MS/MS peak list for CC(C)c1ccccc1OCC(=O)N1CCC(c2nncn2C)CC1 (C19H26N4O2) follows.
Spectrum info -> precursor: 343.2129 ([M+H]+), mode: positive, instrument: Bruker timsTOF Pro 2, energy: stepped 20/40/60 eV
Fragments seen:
BIG PEAKS (over 30%): m/z 343.2136, 110.0723
MID-SIZE PEAKS (5 to 30%): m/z 207.1252, 301.1670, 96.0817, 167.1302, 121.0658, 325.2031
